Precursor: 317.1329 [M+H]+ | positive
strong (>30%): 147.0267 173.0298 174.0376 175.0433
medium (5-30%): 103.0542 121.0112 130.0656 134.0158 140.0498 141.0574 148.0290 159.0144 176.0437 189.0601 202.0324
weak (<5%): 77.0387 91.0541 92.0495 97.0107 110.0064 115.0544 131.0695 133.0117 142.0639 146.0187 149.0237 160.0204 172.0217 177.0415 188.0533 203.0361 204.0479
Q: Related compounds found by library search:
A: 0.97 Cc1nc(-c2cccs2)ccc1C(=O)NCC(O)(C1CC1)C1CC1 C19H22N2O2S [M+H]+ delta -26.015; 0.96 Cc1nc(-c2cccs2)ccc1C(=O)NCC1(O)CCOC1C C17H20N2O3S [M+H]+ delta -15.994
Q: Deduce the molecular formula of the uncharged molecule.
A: C17H20N2O2S
Q: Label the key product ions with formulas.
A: 202.0324 C11H8NOS+; 174.0376 C10H8NS+; 173.0298 C10H7NS+; 159.0144 C9H5NS+
Q: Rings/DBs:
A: 9
Q: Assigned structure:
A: Cc1nc(-c2ccsc2)ccc1C(=O)N1CCOCC1(C)C
Q: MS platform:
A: Bruker timsTOF Pro 2
Q: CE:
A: 60 eV
Q: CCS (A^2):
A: 179.7
